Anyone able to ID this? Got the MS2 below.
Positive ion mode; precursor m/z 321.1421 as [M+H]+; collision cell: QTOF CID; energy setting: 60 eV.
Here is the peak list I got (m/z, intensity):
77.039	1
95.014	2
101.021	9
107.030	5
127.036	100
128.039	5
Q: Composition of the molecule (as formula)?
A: C17H18F2N2O2
Q: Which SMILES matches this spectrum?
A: O=C(NC1CCN(Cc2ccc(F)c(F)c2)CC1)c1ccco1
